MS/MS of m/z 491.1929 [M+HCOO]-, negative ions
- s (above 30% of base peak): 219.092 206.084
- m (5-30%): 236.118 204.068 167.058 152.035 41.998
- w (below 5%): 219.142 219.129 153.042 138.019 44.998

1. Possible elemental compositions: C12H28ClF5N8O2 (+0.7 ppm), C17H27F5N4O4 (-1.2 ppm), C25H26N4O4 (-1.6 ppm), C17H31Cl2F3N6 (+1.7 ppm), C16H28FN8O4P (-1.8 ppm); 92 CHNOPSFCl formulas within 5 ppm
2. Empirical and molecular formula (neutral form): C25H26N4O4
3. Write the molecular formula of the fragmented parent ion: C26H27N4O6-
4. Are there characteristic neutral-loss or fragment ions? 41.998 = cyanate
5. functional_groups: methoxy, urea, benzene ring, pyridine, indole
6. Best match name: 1-[2-(1H-INDOL-3-YL)-2-(PYRIDIN-3-YL)ETHYL]-3-(3,4,5-TRIMETHOXYPHENYL)UREA
7. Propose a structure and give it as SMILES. COc1cc(NC(=O)NCC(c2cccnc2)c2c[nH]c3ccccc23)cc(OC)c1OC
8. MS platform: Orbitrap ID-X
9. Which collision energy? NCE 60
